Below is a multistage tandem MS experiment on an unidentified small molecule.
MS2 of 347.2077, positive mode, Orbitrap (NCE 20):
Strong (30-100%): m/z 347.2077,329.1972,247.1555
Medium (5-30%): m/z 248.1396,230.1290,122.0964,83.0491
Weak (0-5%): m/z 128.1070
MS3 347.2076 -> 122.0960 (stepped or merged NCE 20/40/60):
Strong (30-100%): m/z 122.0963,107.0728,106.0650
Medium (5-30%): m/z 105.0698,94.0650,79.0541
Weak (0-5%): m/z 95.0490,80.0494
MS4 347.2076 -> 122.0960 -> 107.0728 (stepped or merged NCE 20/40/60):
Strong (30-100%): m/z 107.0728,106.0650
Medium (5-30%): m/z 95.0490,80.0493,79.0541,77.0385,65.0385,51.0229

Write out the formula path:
C18H27N4O3+ -(C10H15N3O3)-> C8H12N+ -(CH3)-> C7H9N+
Question: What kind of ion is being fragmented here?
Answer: [M+H]+
Question: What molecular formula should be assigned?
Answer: C18H26N4O3
Question: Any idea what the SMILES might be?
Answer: COc1ccnc(NCC23CC(NC(=O)C4CC4C)(C2)C(C)(C)O3)n1
